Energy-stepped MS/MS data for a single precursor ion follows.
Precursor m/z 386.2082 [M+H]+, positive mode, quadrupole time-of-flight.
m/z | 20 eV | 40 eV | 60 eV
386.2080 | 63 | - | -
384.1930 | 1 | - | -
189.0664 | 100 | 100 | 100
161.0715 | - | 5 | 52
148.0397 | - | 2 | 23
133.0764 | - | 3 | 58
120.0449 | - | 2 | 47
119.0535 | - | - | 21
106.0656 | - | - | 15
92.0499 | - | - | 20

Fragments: 189.0664 C10H9N2O2+, 161.0715 C9H9N2O+, 133.0764 C8H9N2+, 106.0656 C7H8N+, 92.0499 C6H6N+
Formula: C21H27N3O4
Smiles: Cc1ccc(-c2nn(C)cc2C(=O)N2CCC3CC(CC(=O)O)CCC3C2)o1
